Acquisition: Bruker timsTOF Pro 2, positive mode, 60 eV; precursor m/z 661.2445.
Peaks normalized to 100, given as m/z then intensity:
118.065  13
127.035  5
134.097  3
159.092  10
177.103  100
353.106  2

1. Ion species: [2M+H]+
2. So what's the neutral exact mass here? 330.1180
3. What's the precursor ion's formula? C36H33F4N4O4+
4. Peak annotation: 159.092 C10H11N2+; 127.035 C7H5F2+; 118.065 C8H8N+
5. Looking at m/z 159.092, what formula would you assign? C10H11N2+
6. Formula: C18H16F2N2O2
7. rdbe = 11
8. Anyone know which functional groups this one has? amide; lactam; benzene ring; aryl fluoride
9. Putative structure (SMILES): CC1CN(C(=O)Cc2c(F)cccc2F)c2ccccc2C(=O)N1
